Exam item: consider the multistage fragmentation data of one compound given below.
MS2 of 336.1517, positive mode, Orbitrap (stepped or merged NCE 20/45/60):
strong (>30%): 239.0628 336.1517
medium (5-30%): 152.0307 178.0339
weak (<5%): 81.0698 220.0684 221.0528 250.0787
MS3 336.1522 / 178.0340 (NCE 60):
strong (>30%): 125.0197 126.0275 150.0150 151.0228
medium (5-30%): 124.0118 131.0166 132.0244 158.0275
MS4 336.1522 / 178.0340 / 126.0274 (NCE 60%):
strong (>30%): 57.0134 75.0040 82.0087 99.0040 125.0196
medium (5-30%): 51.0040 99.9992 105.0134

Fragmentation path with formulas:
C17H20F2N3O2+, minus C8H16NO2 gives C9H4F2N2+, minus C2N2 gives C7H4F2+
Adduct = [M+H]+
Formula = C17H19F2N3O2
Smiles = Cc1cc(C(=O)NCC2CCCOC2)nn1-c1ccc(F)cc1F
